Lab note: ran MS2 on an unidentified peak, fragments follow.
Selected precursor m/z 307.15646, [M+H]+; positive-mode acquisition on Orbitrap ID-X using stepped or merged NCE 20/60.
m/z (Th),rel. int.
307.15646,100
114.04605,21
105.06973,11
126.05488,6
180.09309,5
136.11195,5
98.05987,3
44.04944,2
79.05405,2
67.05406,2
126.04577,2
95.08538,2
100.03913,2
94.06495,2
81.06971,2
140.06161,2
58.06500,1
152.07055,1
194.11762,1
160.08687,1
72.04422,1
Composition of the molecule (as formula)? C15H19FN4O2. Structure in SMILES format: CN1CC2(CC3CCC(C2)N3c2ncncc2F)OCC1=O.
